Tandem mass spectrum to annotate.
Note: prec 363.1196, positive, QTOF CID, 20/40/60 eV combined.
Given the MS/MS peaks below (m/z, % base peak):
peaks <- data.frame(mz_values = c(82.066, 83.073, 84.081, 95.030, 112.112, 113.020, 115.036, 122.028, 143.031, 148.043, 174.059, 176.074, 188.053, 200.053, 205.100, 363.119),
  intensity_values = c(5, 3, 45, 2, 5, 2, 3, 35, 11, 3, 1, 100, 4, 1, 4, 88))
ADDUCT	[M+H]+
FORMULA	C15H20F2N2O4S
SMILES	c1(F)ccc(OCC(=O)NC2CCN(S(=O)(=O)CC)CC2)c(F)c1
